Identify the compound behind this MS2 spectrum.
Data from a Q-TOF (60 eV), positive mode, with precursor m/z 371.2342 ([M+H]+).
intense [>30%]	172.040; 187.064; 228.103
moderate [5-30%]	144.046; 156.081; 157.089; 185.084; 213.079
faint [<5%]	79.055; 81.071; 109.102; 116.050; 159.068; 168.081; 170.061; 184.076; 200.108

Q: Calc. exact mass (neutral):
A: 370.2256
Q: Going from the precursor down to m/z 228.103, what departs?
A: C8H17NO
Q: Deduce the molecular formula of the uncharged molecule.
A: C22H30N2O3
Q: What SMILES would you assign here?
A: CCCC1(CO)CCN(C(=O)c2c(C)n(C3CC3)c3ccc(OC)cc23)C1
